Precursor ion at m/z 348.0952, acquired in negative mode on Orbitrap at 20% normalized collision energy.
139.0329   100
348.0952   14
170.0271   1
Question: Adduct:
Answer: [M-H]-
Question: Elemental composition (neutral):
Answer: C15H19N5OS2
Question: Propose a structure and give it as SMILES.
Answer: O=C(Nc1nc(C2CC2)cs1)NC1CCN(c2nccs2)CC1
